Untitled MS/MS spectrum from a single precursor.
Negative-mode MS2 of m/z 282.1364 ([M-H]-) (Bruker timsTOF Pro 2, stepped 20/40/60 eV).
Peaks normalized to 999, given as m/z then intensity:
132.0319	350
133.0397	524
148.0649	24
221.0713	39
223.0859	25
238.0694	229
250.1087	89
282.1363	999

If [M-H]- is correct, the neutral compound is 282.1364 + 1.0073 = 283.1437 Da.
17 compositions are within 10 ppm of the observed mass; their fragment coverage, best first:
C15H17N5O +1.3 ppm, 82%
C12H18FN5O2 -2.7 ppm, 82%
C13H22N3O2P -4.5 ppm, 82%
C14H22ClN3O -5.2 ppm, 77%
C10H17F4N5 +5.9 ppm, 64%
Rather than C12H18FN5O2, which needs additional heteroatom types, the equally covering C15H17N5O is selected (+1.3 ppm, RDBE 10).
Product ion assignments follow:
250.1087 C14H12N5-, loss of methanol (CH4O)
132.0319 C5H2N5-, loss of C10H14O
Fragmentation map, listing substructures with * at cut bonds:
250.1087 *c1ccccc1C(CC)Nc1ncnc2nc[nH]c12
132.0319 *Nc1ncnc2nc[nH]c12
Answer: C15H17N5O, CCC(Nc1ncnc2nc[nH]c12)c1ccccc1OC
